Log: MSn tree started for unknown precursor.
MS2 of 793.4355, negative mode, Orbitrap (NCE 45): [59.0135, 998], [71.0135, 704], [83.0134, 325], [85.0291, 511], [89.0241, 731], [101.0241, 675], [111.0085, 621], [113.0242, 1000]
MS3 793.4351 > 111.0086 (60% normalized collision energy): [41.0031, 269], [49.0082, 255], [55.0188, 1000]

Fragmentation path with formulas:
C42H65O14- -(C37H62O11)-> C5H3O3-
1. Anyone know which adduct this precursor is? [M-H]-
2. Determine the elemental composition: C42H66O14
3. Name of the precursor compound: Calenduloside G
4. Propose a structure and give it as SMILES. CC1(C)CCC2(C(=O)O)CCC3(C)C(=CCC4C5(C)CCC(OC6OC(C(=O)O)C(O)C(OC7OC(CO)C(O)C(O)C7O)C6O)C(C)(C)C5CCC43C)C2C1
5. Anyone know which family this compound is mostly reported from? Araliaceae
